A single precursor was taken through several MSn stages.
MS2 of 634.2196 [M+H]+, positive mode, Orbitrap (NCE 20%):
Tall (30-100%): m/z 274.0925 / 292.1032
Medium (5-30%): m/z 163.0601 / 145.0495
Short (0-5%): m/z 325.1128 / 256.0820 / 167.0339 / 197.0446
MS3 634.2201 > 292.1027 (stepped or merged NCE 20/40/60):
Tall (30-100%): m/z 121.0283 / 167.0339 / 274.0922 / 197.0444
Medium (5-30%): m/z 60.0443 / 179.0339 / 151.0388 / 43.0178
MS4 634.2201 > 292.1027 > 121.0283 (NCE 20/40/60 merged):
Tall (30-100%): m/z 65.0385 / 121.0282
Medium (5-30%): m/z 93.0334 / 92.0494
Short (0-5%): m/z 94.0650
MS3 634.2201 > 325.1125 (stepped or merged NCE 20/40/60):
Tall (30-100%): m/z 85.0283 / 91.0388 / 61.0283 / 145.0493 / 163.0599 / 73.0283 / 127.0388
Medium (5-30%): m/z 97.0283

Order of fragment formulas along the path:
C23H40NO19+ -(C12H22O11)-> C11H18NO8+
C23H40NO19+ -(C11H19NO9)-> C12H21O10+
Question: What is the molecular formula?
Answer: C23H39NO19
Question: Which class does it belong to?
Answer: Fatty Acyls
Question: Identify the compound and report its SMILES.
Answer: CC(=O)NC1C(O)CC(OC2C(O)C(CO)OC(OC(C(O)CO)C(O)C(O)C=O)C2O)(C(=O)O)OC1C(O)C(O)CO
Question: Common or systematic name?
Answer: 3'-Sialyllactose
